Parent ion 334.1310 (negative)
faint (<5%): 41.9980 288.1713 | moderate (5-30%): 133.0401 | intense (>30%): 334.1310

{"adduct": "[M-H]-", "formula": "C18H17N5O2", "precursor_ion": "C18H16N5O2-", "fragments": "133.0401 C7H5N2O-, 41.9980 CNO-", "diagnostic_ions": "41.9980 = cyanate", "smiles": "c1cc(NC(=O)c2cc(-c3ccco3)[nH]n2)cc2c1cnn2C(C)C", "instrument": "Orbitrap ID-X", "collision_energy": "20% (normalized)"}
